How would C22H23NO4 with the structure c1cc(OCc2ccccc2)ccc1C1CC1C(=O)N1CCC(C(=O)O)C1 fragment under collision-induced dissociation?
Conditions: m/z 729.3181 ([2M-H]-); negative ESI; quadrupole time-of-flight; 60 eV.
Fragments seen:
#m/z	height
364.1572	950
320.1672	999
266.1199	81
249.0923	37
228.1033	471
188.0722	40
186.0923	46
174.0915	544
174.0556	121
158.0723	65
158.0388	462
132.0585	369
131.0510	37
119.0497	151
106.0418	28
